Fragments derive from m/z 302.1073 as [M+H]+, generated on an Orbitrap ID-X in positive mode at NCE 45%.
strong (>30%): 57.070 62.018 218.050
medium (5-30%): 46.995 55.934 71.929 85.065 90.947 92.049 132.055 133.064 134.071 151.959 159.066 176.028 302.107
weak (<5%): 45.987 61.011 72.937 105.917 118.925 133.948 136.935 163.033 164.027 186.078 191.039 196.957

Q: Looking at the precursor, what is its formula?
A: C14H16N5OS+
Q: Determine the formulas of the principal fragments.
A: 218.050 C9H8N5S+; 85.065 C5H9O+; 57.070 C4H9+
Q: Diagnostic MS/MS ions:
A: 57.070 = butyl cation
Q: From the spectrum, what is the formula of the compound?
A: C14H15N5OS
Q: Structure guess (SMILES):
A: CC(C)CC(=O)Nc1cccc(-c2nn3cnnc3s2)c1
Q: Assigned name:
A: 3-methyl-N-[3-([1,2,4]triazolo[3,4-b][1,3,4]thiadiazol-6-yl)phenyl]butanamide
